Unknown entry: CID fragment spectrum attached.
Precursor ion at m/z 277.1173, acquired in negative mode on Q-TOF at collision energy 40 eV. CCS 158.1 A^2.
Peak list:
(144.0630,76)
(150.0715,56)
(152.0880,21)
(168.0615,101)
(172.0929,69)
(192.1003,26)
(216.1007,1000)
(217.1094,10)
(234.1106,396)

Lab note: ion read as [M-H]-, so M = 277.1173 + 1.0073 = 278.1246 Da.
Only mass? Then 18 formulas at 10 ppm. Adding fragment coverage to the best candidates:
C12H17F3N2O2 +1.3 ppm, 100%
C12H20F2N2OS -6.7 ppm, 99%
C9H18N4O6 +7.0 ppm, 87%
Only C12H17F3N2O2 explains m/z 217.1094, assigning it to C11H14F3N-; C12H20F2N2OS does not.
Since C12H17F3N2O2 explains more fragment intensity than any rival, it was chosen (+1.3 ppm, RDBE 4).
Fragment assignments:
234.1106 C11H15F3NO-, loss of isocyanic acid (CHNO)
216.1007 C11H13F3N-, loss of CH3NO2
172.0929 C9H12F2N-, loss of C3H4FNO2
150.0715 C9H9FN-, loss of C3H7F2NO2
144.0630 C7H8F2N-, loss of C5H8FNO2
Structural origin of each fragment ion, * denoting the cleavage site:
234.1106 *CC(=O)NC12CCC(C(F)(F)F)(CC1)CC2
What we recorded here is N'-[4-(trifluoromethyl)bicyclo[2.2.2]octan-1-yl]propanediamide, with formula C12H17F3N2O2 and SMILES NC(=O)CC(=O)NC12CCC(C(F)(F)F)(CC1)CC2.
Mirror-image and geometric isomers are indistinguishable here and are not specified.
